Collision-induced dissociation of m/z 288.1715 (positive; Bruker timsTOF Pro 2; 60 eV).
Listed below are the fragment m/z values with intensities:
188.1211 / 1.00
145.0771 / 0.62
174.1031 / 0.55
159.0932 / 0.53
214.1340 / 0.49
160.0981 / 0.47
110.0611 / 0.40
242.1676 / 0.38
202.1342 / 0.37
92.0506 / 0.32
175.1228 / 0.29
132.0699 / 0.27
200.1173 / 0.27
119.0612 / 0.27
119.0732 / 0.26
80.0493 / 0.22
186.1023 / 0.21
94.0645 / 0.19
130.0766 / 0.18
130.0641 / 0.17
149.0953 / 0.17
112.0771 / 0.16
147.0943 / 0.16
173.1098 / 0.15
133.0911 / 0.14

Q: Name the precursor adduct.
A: [M+H]+
Q: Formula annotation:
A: C16H21N3O2
Q: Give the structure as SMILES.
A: O=C(O)C1CCCN(c2cc(C3CC3)nc(C3CC3)n2)C1
